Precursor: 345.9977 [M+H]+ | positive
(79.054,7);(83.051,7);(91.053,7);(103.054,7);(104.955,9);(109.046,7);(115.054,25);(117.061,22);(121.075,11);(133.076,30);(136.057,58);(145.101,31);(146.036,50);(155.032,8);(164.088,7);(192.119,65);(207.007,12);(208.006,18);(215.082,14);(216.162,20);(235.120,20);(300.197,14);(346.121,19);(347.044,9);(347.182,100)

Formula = C13H12ClNO4S2
Smiles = O=C(O)C(CNS(=O)(=O)c1ccc(Cl)s1)c1ccccc1
Instrument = Bruker timsTOF Pro 2
Collision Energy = stepped 20/40/60 eV
Ccs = 184.4
